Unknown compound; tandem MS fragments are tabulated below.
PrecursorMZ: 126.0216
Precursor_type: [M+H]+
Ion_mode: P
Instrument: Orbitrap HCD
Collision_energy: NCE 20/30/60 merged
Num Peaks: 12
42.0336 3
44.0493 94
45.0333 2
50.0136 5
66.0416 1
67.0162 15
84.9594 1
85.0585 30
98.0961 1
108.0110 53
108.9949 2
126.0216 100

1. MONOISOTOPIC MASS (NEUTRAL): 125.0147
2. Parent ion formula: C2H8NO3S+
3. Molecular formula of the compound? C2H7NO3S
4. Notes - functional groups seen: primary amine, sulfonic acid
5. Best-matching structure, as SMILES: NCCS(=O)(=O)O
6. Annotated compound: taurine
7. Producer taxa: Homo sapiens, Artemisia herba-alba and others
